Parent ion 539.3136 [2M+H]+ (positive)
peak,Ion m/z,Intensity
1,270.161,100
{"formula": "C16H19N3O", "precursor_ion": "C32H39N6O2+", "fragments": "270.161 C16H20N3O+", "instrument": "Bruker timsTOF Pro 2", "collision_energy": "20 eV", "ccs": "246.9"}
